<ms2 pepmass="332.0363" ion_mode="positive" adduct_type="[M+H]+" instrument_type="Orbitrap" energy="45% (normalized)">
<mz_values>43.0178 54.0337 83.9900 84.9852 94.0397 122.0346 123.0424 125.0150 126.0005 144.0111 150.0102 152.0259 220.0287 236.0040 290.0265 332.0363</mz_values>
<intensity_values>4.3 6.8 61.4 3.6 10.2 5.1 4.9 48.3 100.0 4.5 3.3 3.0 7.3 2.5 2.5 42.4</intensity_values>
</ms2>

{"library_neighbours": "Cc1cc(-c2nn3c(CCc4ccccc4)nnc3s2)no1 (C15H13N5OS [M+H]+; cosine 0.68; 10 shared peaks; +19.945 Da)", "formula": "C14H10ClN5OS", "diagnostic_ions": "125.0150 = chlorobenzyl", "rdbe": "12", "smiles": "Cc1cc(-c2nn3c(Cc4ccc(Cl)cc4)nnc3s2)no1"}
